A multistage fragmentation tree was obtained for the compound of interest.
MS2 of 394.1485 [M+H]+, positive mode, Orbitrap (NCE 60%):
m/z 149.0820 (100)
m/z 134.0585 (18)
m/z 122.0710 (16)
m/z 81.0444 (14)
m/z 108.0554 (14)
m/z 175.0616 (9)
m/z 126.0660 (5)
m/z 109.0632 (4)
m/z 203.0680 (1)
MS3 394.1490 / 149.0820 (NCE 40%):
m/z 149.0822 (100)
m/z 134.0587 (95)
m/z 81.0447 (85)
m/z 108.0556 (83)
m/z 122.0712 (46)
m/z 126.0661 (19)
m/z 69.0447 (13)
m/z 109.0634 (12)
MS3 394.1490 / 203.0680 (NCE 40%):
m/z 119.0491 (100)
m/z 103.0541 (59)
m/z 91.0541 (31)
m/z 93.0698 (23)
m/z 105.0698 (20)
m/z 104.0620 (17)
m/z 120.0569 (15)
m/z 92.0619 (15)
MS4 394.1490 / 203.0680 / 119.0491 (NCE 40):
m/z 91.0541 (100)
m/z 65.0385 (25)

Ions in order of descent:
C18H19F3N5O2+, minus C11H10F3NO2 gives C7H9N4+
C18H19F3N5O2+, minus C8H9N5O gives C10H10F3O+, minus C2H3F3 gives C8H7O+
Q: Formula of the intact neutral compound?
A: C18H18F3N5O2
Q: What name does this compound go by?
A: 3-{2-methylpyrazolo[1,5-a]pyrimidin-7-yl}-1-({4-[(2,2,2-trifluoroethoxy)methyl]phenyl}methyl)urea
Q: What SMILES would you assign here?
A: Cc1cc2nccc(NC(=O)NCc3ccc(COCC(F)(F)F)cc3)n2n1
